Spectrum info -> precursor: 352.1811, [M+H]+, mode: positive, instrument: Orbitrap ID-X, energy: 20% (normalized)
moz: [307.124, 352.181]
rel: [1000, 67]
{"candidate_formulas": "C24H21N3 (+0.8 ppm), C14H19F2N9 (+1.9 ppm), C14H30N3O3PS (-2.1 ppm), C21H22FN3O (-2.5 ppm), C13H24ClF2N7 (-3.3 ppm); 20 CHNOPSFCl formulas within 5 ppm", "formula": "C21H22FN3O", "fragments": "307.124 C19H16FN2O+", "smiles": "CN(C)C1CCc2[nH]c3ccc(NC(=O)c4ccc(F)cc4)cc3c2C1"}
